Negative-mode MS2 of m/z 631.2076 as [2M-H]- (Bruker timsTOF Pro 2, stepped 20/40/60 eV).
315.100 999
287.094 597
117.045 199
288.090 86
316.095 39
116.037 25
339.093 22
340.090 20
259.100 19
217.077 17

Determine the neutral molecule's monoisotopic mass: 316.1073. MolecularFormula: C17H12N6O. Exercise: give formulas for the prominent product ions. 315.100 C17H11N6O-. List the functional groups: amide, benzene ring, pyridine. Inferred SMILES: O=C(Nc1cnc2ccccc2c1)c1cccc(-n2cnnn2)c1. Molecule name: N-(quinolin-3-yl)-3-(1H-1,2,3,4-tetrazol-1-yl)benzamide.
